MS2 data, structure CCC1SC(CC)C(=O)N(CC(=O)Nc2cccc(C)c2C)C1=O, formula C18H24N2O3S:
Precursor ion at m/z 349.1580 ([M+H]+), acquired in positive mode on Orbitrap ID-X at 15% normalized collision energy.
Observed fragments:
228.069 100
200.074 62
172.079 37
122.096 6
349.157 4
218.085 4
144.084 4
